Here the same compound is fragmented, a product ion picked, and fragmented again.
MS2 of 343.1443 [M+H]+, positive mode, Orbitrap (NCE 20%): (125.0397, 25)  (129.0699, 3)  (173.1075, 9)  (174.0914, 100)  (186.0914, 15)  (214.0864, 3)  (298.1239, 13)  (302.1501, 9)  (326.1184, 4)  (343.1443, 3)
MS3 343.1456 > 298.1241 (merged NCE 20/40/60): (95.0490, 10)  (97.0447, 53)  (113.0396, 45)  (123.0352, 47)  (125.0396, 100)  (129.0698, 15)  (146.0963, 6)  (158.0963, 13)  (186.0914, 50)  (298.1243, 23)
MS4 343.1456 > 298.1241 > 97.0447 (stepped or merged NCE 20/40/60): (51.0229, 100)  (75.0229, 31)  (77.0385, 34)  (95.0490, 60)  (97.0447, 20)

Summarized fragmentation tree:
C19H20FN2O3+ -(CH3NO)-> C18H17FNO2+ -(C12H11NO2)-> C6H6F+
Q: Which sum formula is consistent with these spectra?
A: C19H19FN2O3
Q: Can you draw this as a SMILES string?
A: O=C(COc1ccc(F)cc1)NC1CCC(=O)NC1c1ccccc1
